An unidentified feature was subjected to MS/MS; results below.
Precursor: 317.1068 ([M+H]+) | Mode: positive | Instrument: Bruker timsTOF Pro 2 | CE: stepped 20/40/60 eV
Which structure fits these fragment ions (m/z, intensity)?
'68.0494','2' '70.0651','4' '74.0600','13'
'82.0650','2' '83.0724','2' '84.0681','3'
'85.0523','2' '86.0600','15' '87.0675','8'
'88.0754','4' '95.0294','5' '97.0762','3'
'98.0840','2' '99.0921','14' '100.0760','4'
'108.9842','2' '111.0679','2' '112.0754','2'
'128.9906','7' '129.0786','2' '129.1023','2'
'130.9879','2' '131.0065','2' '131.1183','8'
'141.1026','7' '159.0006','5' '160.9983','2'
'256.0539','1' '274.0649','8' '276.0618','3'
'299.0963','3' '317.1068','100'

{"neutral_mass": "316.0990", "precursor_ion": "C14H19ClFN2O3+", "fragments": "274.0649 C12H14ClFNO3+, 99.0921 C5H11N2+, 87.0675 C4H9NO+, 86.0600 C4H8NO+, 74.0600 C3H8NO+", "formula": "C14H18ClFN2O3", "rdbe": "6", "groups": "amide, alcohol, tertiary amine, benzene ring, piperazine, aryl fluoride, aryl chloride", "smiles": "O=C(COc1ccc(F)cc1Cl)N1CCN(CCO)CC1"}
